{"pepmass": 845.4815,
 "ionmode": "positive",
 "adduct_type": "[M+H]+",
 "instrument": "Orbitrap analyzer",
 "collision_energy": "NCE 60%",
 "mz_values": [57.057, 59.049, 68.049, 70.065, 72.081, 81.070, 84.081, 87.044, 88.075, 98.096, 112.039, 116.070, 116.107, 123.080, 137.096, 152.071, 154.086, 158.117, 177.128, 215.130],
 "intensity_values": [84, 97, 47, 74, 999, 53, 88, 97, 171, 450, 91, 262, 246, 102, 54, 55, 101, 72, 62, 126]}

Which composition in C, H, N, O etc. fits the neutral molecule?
C43H65FN6O10
Does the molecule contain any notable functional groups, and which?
lactone, ketone, alcohol, methoxy, tertiary amine, aniline nitrogen, carbamate
Inferred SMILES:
CCC1OC(=O)C(C)(F)C(=O)C(C)C(OC2OC(C)CC(N(C)C)C2O)C(C)(OC)CC(C)C(=O)C(C)C2N(CCCCn3cc(-c4cccc(N)c4)nn3)C(=O)OC12C
What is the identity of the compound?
Solithromycin
